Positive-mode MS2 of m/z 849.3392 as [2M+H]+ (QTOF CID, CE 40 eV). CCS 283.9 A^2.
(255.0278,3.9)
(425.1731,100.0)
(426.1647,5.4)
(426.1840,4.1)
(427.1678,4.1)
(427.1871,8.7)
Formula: C23H25ClN4O2
Precursor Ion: C46H51Cl2N8O4+
